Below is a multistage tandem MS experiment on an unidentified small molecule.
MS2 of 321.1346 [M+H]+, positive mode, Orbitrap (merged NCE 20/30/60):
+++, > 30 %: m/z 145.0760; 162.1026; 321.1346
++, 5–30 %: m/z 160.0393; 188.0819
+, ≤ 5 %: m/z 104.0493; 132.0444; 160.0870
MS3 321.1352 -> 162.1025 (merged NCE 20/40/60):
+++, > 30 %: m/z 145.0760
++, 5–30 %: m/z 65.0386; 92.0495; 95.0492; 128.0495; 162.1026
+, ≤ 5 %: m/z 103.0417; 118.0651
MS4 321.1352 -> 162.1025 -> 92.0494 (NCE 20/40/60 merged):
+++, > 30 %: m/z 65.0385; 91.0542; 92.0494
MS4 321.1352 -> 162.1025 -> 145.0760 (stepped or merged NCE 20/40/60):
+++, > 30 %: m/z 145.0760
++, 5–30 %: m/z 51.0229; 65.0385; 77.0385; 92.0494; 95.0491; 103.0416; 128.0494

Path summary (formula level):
C18H17N4O2+ -(C9H5NO2)-> C9H12N3+ -(C3H6N2)-> C6H6N+
C18H17N4O2+ -(C9H5NO2)-> C9H12N3+ -(H3N)-> C9H9N2+
{"formula": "C18H16N4O2", "smiles": "Cn1c(CNC(=O)Cc2noc3ccccc23)nc2ccccc21"}
